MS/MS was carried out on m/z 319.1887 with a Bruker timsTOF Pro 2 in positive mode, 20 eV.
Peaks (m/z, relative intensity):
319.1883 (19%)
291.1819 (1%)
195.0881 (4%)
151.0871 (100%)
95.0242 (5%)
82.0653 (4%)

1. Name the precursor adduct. [M+H]+
2. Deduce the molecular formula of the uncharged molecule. C15H22N6O2
3. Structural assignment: CC(C)Cn1cc(C(=O)N2CCC(O)(Cn3ccnn3)C2)cn1
